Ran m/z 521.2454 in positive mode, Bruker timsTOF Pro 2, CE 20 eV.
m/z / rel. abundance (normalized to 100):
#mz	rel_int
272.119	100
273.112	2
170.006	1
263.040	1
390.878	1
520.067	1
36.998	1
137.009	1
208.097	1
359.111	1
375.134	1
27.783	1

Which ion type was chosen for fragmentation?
[2M+Na]+
Formula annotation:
C13H16FN3O
Annotated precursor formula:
C26H32F2N6NaO2+
Equivalents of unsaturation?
7
